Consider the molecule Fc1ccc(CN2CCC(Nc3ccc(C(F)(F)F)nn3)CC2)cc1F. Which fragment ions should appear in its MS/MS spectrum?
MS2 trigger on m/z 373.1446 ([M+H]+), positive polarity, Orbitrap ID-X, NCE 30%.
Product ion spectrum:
84.0805:7[C5H10N+] 127.0352:31[C7H5F2+] 208.0940:6[C12H12F2N+] 210.1092:100[C12H14F2N+] 230.0904:14[C10H11F3N3+] 373.1461:10[C17H18F5N4+]
